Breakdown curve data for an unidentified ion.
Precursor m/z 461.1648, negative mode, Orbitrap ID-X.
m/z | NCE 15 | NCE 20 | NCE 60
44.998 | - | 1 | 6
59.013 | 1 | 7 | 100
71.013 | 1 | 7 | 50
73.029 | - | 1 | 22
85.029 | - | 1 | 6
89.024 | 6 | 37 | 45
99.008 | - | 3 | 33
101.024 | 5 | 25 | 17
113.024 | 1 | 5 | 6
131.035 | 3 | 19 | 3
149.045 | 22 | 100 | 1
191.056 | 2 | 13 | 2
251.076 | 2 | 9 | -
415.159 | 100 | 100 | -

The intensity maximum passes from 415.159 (C19H27O10-) at low energy to 59.013 (C2H3O2-) at high energy.
Which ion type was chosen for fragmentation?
[M+HCOO]-
Major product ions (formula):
415.159 C19H27O10-, 191.056 C7H11O6-, 149.045 C5H9O5-, 131.035 C5H7O4-, 101.024 C4H5O3-, 99.008 C4H3O3-, 89.024 C3H5O3-, 73.029 C3H5O2-
State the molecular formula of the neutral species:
C19H28O10
Q: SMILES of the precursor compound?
OCC1(O)COC(OCC2OC(OCCc3ccccc3)C(O)C(O)C2O)C1O
Common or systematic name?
Icariside D1
